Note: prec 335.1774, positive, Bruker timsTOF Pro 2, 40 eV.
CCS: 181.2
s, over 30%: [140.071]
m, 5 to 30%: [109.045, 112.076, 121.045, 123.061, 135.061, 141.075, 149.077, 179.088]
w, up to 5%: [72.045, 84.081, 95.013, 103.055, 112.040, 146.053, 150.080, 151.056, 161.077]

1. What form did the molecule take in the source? [M+H]+
2. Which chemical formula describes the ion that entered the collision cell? C18H24FN2O3+
3. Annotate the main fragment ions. 149.077 C10H10F+, 140.071 C7H10NO2+, 123.061 C8H8F+, 121.045 C8H6F+, 109.045 C7H6F+
4. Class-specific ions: 109.045 = fluorobenzyl
5. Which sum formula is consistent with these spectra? C18H23FN2O3
6. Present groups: amide; benzene ring; aryl fluoride
7. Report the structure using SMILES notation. CN(C)C(=O)C1CC1C(=O)NC1(c2ccc(F)cc2)CCOCC1
